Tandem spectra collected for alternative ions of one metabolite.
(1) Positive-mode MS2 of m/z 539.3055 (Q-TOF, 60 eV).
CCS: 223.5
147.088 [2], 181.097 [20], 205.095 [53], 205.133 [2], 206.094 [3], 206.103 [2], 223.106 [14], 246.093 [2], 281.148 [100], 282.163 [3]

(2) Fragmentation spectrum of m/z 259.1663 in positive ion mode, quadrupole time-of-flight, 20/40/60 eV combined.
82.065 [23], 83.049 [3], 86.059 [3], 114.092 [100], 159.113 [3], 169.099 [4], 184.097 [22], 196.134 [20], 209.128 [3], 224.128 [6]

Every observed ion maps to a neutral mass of 258.1581 from 539.3055 as [2M+Na]+, 258.1590 from 259.1663 as [M+H]+.
1. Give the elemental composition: C12H22N2O4
2. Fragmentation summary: from the [M+H]+ precursor, 224.128 C12H18NO3+, 196.134 C11H18NO2+, 184.097 C9H14NO3+, 114.092 C6H12NO+, 82.065 C5H8N+
3. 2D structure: C(OC)C1(C(N)=O)CCCN1C(=O)CC(C)(C)O
4. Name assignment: 1-(3-hydroxy-3-methylbutanoyl)-2-(methoxymethyl)pyrrolidine-2-carboxamide
